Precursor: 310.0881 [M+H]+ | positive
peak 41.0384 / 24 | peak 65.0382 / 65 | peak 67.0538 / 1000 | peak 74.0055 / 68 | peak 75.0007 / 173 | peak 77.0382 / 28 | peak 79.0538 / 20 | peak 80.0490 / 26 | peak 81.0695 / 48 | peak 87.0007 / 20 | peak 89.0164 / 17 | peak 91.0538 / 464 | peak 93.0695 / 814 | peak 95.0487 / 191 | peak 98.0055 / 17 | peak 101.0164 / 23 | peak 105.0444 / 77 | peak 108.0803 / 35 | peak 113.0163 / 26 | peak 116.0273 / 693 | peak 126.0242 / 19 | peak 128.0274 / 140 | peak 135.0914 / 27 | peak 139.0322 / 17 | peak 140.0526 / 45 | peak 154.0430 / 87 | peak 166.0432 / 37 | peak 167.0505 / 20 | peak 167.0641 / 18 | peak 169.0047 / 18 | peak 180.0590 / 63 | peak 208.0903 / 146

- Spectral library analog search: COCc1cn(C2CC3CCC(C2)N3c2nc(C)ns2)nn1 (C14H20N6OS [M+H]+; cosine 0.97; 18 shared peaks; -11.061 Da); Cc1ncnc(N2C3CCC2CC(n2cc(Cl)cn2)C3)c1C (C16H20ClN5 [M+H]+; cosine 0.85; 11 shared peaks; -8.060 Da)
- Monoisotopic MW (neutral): 309.0815
- Assigned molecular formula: C13H16ClN5S
- What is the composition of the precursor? C13H17ClN5S+
- Main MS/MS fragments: 208.0903 C10H14N3S+, 116.0273 C3H6N3S+, 93.0695 C7H9+, 91.0538 C7H7+, 67.0538 C5H7+
- Annotated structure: Cc1nsc(N2C3CCC2CC(n2cc(Cl)cn2)C3)n1
- Which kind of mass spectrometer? Orbitrap ID-X
- Which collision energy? NCE 60%
